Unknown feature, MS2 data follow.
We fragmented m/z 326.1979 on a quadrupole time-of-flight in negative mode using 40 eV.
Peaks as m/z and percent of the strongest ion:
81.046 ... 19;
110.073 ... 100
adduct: [M-H]-
precursor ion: C18H24N5O-
formula: C18H25N5O
rdbe: 9
groups: tertiary amine, urea, benzene ring, pyrrolidine, pyrazole
smiles: c1(CNC(=O)NCC2CN(C)CC2c2ccccc2)cc(C)n[nH]1
name: rac-1-[(3-methyl-1H-pyrazol-5-yl)methyl]-3-{[(3R,4R)-1-methyl-4-phenylpyrrolidin-3-yl]methyl}urea
